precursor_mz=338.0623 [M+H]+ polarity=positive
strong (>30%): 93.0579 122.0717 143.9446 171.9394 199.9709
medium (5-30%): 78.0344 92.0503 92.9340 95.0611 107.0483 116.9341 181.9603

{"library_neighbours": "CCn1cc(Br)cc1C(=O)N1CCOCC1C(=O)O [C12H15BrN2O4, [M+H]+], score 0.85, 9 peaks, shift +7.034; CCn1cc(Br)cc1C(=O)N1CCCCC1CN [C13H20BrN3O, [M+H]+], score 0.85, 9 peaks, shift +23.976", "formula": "C13H16BrN5O", "smiles": "O=C(NC1(c2nnc[nH]2)CCC1)c1cc(Br)cn1CC", "instrument": "Bruker timsTOF Pro 2", "collision_energy": "60 eV", "ccs": "174.3"}
